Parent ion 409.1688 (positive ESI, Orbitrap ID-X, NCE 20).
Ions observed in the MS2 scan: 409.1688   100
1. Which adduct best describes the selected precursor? [M+H]+
2. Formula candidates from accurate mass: C22H24N4O2S (-1.2 ppm), C11H29N4O10P (-1.5 ppm), C16H27Cl2FN6O (+1.9 ppm), C21H28O6S (+2.1 ppm), C13H24F4N4O6 (-4.1 ppm); 74 CHNOPSFCl formulas within 5 ppm
3. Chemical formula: C22H24N4O2S
4. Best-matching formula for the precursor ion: C22H25N4O2S+
